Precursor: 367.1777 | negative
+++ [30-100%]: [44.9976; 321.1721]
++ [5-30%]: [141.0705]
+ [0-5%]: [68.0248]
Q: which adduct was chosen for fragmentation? [M+HCOO]-. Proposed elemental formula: C19H22N4O. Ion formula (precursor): C20H23N4O3-. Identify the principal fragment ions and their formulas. 321.1721 C19H21N4O-; 141.0705 C11H9-; 68.0248 C2H2N3-. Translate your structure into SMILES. CC(C)C(Cn1ccnn1)NC(=O)Cc1cccc2ccccc12. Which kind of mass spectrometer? Orbitrap ID-X. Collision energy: NCE 15%.
